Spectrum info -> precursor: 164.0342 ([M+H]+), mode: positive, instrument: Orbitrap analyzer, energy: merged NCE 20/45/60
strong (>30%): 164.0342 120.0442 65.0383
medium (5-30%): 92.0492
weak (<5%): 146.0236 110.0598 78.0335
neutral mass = 163.0269
precursor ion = C8H6NO3+
fragments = 120.0442 C7H6NO+; 92.0492 C6H6N+
neutral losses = CO2 (carbon dioxide) to 120.0442
formula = C8H5NO3
rdbe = 7
groups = carboxylic acid, pyridine, furan
smiles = O=C(O)c1cc2cnccc2o1
